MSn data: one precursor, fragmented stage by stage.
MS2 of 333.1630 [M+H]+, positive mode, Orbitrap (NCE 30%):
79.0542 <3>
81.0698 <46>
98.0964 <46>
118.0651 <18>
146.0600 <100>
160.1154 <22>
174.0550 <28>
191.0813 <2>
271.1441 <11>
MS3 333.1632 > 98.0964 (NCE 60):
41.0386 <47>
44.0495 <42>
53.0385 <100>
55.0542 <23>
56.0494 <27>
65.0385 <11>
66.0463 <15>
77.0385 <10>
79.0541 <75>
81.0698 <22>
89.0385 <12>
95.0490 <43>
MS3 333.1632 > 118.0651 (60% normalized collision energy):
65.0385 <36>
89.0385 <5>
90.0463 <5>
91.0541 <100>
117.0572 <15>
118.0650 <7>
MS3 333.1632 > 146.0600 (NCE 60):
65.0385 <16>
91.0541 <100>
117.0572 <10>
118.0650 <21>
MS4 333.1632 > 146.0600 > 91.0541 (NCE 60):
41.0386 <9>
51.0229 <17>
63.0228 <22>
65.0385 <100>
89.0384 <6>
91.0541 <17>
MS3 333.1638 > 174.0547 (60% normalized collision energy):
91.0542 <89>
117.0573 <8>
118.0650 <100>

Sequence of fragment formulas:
C18H25N2O2S+ -(C12H13NO2S)-> C6H12N+
C18H25N2O2S+ -(C10H17NO2S)-> C8H8N+
C18H25N2O2S+ -(C9H17NOS)-> C9H8NO+ -(C2HNO)-> C7H7+
C18H25N2O2S+ -(C8H17NS)-> C10H8NO2+
Formula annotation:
C18H24N2O2S
Give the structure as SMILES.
C1CCCC(SCC)CN1C(=O)CN1C(=O)Cc2ccccc21
